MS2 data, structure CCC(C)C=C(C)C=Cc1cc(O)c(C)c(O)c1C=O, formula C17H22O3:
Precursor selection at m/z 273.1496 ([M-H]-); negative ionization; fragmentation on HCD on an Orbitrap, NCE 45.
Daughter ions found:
mass/charge	relative abundance	annotation
136.053	9	C8H8O2-
173.061	17	C11H9O2-
175.040	14	C10H7O3-
187.076	8	C12H11O2-
201.056	44	C12H9O3-
201.092	6	C13H13O2-
215.071	31	C13H11O3-
227.144	8	C16H19O-
229.087	100	C14H13O3-
243.102	33	C15H15O3-
245.154	23	C16H21O2-
273.149	25	C17H21O3-
